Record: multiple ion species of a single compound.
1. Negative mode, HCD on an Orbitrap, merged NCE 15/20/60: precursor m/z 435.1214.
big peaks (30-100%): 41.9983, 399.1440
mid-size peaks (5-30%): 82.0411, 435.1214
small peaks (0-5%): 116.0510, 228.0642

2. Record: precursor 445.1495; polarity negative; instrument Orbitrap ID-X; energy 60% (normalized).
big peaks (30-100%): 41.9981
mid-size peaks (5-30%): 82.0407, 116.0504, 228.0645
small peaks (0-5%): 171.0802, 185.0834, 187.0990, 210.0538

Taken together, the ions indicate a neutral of 400.1520 from 435.1214 as [M+Cl]-, 400.1513 from 445.1495 as [M+HCOO]-.
FORMULA	C21H19F3N4O
FRAGMENTS	from the [M+Cl]- precursor, 399.1440 C21H18F3N4O-, 228.0642 C11H9F3NO-, 82.0411 C3H4N3-, 41.9983 CNO-
SMILES	Cc1nc(C(NC(=O)C2CC2c2ccc(C(F)(F)F)cc2)c2ccccc2)n[nH]1
NAME	N-[(5-methyl-1H-1,2,4-triazol-3-yl)(phenyl)methyl]-2-[4-(trifluoromethyl)phenyl]cyclopropane-1-carboxamide
